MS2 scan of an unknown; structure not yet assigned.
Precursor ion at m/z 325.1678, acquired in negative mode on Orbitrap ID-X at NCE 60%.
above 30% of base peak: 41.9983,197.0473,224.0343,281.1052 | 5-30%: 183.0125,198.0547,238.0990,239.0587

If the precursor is [M-H]-, then M = 325.1678 + 1.0073 = 326.1751 Da.
Candidate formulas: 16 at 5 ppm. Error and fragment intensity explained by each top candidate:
C9H24FN8O2P +2.1 ppm, 74%
C18H22N4O2 +2.5 ppm, 96%
C14H27FO7 +3.1 ppm, 73%
C18H30OS2 +3.9 ppm, 73%
C10H26N6O4S +4.5 ppm, 75%
The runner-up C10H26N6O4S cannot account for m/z 239.0587, which C18H22N4O2 explains as C12H7N4O2-.
The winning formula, C18H22N4O2, shows a +2.5 ppm deviation and RDBE 10.
Fragment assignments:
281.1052 C15H13N4O2-, loss of C3H8
239.0587 C12H7N4O2-, loss of C6H14
238.0990 C14H12N3O-, loss of C4H9NO
41.9983 CNO-, loss of C17H21N3O; cyanate
Annotated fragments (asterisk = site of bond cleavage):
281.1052 *Cn1nc(NC(=O)CC)c2cc3cc(OC)ccc3nc21
239.0587 *C(=O)Nc1nn(*)c2nc3ccc(OC)cc3cc12
This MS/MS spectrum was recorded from CCC(=O)Nc1nn(CC(C)C)c2nc3ccc(OC)cc3cc12, which has the formula C18H22N4O2.
